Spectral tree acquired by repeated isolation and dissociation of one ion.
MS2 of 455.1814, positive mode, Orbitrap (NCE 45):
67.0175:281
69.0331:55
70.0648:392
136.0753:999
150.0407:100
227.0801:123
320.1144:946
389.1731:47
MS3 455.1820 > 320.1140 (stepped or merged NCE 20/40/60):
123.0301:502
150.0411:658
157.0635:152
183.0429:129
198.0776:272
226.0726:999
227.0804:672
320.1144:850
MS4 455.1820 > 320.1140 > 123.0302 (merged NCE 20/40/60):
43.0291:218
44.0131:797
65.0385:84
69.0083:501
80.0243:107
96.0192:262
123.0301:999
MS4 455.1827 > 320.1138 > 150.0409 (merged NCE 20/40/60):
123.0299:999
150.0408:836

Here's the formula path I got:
C25H23N6O3+ -(C8H9NO)-> C17H14N5O2+ -(C12H10O)-> C5H4N5O+
- Ionized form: [M+H]+
- Molecular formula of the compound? C25H22N6O3
- Give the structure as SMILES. CC#CC(=O)N1CCC(n2c(=O)n(-c3ccc(Oc4ccccc4)cc3)c3c(N)ncnc32)C1
- Name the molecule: Tirabrutinib
